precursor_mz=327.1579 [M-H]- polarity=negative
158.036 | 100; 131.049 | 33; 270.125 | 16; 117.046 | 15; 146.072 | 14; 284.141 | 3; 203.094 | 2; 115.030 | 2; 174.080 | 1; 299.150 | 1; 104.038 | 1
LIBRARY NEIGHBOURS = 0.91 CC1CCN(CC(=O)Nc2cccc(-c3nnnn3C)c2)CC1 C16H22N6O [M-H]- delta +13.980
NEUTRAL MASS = 328.1648
CANDIDATE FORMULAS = C16H20N6O2 (+1.2 ppm), C12H25FN2O7 (+1.8 ppm), C11H21ClN10 (+3.8 ppm), C11H20F4N6O (+5.2 ppm), C11H18F2N10 (-9.8 ppm); 44 CHNOPSFCl formulas within 10 ppm
FORMULA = C16H20N6O2
PRECURSOR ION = C16H19N6O2-
FRAGMENTS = 117.046 C7H5N2-
GROUPS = amide; lactam; benzene ring
SMILES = Cn1nnnc1-c1cccc(NC(=O)CN2CCCCCC2=O)c1
NAME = N-[3-(1-methyl-1H-1,2,3,4-tetrazol-5-yl)phenyl]-2-(2-oxoazepan-1-yl)acetamide
INSTRUMENT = Bruker timsTOF Pro 2
COLLISION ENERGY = 40 eV
CCS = 182.6
